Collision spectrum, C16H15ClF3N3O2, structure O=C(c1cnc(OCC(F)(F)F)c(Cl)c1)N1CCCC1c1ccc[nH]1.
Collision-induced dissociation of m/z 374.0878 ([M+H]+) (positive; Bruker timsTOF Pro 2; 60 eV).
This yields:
s [30-100%] | 126.983, 120.082, 80.050, 98.988, 237.988
m [5-30%] | 103.054, 209.995
CCS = 188.6
